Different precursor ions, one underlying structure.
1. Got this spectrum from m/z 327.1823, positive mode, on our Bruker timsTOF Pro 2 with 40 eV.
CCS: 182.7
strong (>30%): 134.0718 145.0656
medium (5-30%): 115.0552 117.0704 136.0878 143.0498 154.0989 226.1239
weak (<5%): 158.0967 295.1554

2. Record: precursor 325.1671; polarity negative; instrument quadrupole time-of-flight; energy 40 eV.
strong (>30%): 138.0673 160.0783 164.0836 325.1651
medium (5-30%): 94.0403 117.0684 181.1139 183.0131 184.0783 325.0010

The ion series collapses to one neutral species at 326.1750 from 327.1823 as [M+H]+; 326.1744 from 325.1671 as [M-H]-.
Formula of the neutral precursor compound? C18H22N4O2. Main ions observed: from the [M+H]+ precursor, 145.0656 C10H9O+; 143.0498 C10H7O+; 136.0878 C7H10N3+; 134.0718 C7H8N3+; 117.0704 C9H9+. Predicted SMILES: c1ccc2c(c1C(=O)NC1CCc3nc(COC)nn3C1)CCC2. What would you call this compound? N-[2-(methoxymethyl)-5H,6H,7H,8H-[1,2,4]triazolo[1,5-a]pyridin-6-yl]-2,3-dihydro-1H-indene-4-carboxamide.
